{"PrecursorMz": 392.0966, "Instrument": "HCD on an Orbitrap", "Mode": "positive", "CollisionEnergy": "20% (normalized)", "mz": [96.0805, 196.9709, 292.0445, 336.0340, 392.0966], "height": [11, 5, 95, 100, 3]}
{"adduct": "[M+H]+", "formula": "C18H22BrN3O2", "smiles": "CC(C)(C)OC(=O)N1C2CCC(C2)C1c1nc2ccc(Br)cc2[nH]1"}
